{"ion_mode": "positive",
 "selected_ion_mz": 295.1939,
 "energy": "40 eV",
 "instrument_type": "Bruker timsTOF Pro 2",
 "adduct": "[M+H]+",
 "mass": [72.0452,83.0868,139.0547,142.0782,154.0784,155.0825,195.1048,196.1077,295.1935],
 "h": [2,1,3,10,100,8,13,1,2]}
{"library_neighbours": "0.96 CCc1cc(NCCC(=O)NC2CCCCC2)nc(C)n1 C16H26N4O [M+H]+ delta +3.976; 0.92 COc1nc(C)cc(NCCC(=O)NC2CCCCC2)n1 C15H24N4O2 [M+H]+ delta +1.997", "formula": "C15H23FN4O", "fragments": "195.1048 C9H12FN4+, 154.0784 C7H9FN3+, 142.0782 C6H9FN3+", "smiles": "CCc1ncnc(NCCC(=O)NC2CCCCC2)c1F", "name": "N-cyclohexyl-3-[(6-ethyl-5-fluoropyrimidin-4-yl)amino]propanamide"}
